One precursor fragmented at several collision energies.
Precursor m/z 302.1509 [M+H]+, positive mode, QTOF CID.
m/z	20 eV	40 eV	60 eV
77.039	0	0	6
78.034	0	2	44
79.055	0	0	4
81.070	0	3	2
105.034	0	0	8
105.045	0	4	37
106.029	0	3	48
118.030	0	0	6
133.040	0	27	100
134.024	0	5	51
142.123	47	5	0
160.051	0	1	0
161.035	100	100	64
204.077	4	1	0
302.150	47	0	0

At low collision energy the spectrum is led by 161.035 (C8H5N2O2+); at high energy, 133.040 (C7H5N2O+) takes over.
FRAGMENTS	161.035 C8H5N2O2+, 142.123 C8H16NO+, 133.040 C7H5N2O+, 106.029 C6H4NO+, 105.045 C6H5N2+, 78.034 C5H4N+
FORMULA	C16H19N3O3
SMILES	O=C(c1cc(-c2ccoc2)n[nH]1)N1CCOCC1C1CCC1
